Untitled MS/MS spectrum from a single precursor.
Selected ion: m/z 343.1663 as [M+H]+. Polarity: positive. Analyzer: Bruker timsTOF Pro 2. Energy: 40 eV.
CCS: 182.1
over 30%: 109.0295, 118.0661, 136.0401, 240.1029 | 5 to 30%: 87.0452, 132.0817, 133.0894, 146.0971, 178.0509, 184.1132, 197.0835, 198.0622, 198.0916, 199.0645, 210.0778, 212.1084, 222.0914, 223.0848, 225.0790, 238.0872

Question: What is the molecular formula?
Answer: C19H22N2O4
Question: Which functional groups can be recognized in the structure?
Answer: ester, amide, methoxy, aniline nitrogen, benzene ring, furan
Question: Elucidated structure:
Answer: COC(=O)CCNC(=O)c1ccoc1CN1c2ccccc2CC1C
